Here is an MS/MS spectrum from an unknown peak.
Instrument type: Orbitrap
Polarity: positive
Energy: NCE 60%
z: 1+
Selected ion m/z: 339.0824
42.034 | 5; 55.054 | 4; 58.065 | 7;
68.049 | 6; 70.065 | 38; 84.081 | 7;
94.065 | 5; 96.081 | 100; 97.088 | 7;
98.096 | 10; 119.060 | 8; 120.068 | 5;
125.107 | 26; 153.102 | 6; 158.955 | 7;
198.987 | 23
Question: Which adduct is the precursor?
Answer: [M+H]+
Question: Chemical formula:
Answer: C14H19BrN4O
Question: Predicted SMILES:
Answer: O=C1C(N2CC(Cn3cc(Br)cn3)C2)CCN1C1CC1
Question: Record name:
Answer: 3-{3-[(4-bromo-1H-pyrazol-1-yl)methyl]azetidin-1-yl}-1-cyclopropylpyrrolidin-2-one
